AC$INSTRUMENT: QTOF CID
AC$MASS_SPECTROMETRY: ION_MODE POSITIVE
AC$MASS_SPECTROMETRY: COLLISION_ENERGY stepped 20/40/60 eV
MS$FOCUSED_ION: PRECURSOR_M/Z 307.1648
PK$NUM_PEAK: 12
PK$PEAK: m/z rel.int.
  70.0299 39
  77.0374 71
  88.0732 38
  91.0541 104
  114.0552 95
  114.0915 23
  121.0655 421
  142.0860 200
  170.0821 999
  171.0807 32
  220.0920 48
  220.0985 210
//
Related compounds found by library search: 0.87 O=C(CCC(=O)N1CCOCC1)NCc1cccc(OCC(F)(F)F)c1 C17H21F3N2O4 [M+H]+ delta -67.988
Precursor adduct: [M+H]+
Possible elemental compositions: C16H22N2O4 (-1.4 ppm), C10H23N6O3P (+2.0 ppm), C7H21F3N8S (+4.3 ppm), C14H27FN2S2 (-8.0 ppm), C12H26N4OS2 (+8.9 ppm); 25 CHNOPSFCl formulas within 10 ppm
What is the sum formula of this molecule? C16H22N2O4
Peak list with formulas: 220.0985 C12H14NO3+; 170.0821 C8H12NO3+; 142.0860 C7H12NO2+; 121.0655 C8H9O+; 114.0552 C5H8NO2+; 91.0541 C7H7+; 77.0374 C6H5+; 70.0299 C3H4NO+
Substructure-indicative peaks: 91.0541 = benzyl/tropylium, 77.0374 = phenyl
Calculate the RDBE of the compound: 7
Top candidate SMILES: COc1cccc(CNC(=O)CCC(=O)N2CCOCC2)c1
